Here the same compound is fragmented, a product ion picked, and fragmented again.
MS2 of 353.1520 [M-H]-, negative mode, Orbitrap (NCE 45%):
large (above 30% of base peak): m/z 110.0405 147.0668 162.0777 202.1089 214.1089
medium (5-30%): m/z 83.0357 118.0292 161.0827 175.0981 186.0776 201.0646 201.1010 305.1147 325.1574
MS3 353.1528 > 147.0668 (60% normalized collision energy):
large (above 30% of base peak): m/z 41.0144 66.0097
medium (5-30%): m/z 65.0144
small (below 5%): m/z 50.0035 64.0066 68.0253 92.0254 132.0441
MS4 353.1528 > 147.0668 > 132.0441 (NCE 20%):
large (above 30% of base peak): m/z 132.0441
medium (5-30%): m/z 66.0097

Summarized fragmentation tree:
C18H18FN6O- -(C11H11FN2O)-> C7H7N4- -(CH3)-> C6H4N4-
1. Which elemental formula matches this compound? C18H19FN6O
2. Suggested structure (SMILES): CCc1cc(NC2CCCN(c3ccccc3F)C2=O)n2ncnc2n1
3. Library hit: 3-({5-ethyl-[1,2,4]triazolo[1,5-a]pyrimidin-7-yl}amino)-1-(2-fluorophenyl)piperidin-2-one
